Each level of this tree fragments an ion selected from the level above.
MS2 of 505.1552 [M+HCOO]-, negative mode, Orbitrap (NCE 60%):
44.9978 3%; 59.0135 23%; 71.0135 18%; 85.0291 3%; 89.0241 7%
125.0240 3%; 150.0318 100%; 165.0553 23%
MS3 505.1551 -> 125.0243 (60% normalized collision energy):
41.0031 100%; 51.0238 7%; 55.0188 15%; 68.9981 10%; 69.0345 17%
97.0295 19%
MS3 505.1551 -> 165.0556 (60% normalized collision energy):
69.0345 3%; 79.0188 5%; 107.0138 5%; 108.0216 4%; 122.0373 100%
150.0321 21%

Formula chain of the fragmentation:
C21H29O14- -(C15H24O11)-> C6H5O3-
C21H29O14- -(C12H20O11)-> C9H9O3-
formula	C20H28O12
class	Carbohydrates and carbohydrate conjugates
smiles	COc1cc(C(C)=O)ccc1OC1OC(COC2OCC(O)C(O)C2O)C(O)C(O)C1O
name	Neolloydosin
